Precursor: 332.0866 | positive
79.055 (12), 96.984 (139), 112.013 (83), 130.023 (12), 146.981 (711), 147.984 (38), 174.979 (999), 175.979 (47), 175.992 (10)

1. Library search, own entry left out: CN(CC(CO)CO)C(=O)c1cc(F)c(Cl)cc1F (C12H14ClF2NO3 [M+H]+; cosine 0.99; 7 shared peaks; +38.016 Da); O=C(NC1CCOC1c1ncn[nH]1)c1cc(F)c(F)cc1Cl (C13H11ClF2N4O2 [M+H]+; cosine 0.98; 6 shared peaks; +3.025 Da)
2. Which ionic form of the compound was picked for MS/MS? [M+H]+
3. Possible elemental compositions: C15H16ClF2NO3 (+2.0 ppm), C21H14ClNO (+8.9 ppm), C14H18ClNO6 (-8.9 ppm), C13H15ClF5NO (+9.3 ppm); 73 CHNOPSFCl formulas within 10 ppm
4. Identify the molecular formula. C15H16ClF2NO3
5. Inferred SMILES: O=C(O)CC1CCCN(C(=O)c2cc(F)c(F)cc2Cl)CC1
6. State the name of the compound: 2-[1-(2-chloro-4,5-difluorobenzoyl)azepan-4-yl]acetic acid
7. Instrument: Bruker timsTOF Pro 2
8. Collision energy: 60 eV
9. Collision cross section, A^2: 167.8
